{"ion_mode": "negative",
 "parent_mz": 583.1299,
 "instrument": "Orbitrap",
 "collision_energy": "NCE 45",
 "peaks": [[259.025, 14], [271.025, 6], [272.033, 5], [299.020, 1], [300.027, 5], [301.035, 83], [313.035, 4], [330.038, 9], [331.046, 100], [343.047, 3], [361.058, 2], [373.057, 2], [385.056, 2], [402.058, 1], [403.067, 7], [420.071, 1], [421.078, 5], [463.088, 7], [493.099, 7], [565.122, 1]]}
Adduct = [M-H]-
Formula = C25H28O16
Smiles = O=c1c2cc(OC3OC(CO)C(O)C(O)C3O)c(O)cc2oc2cc(O)c(C3OC(CO)C(O)C(O)C3O)c(O)c12
Name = Neomangiferin
Main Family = Gentianaceae
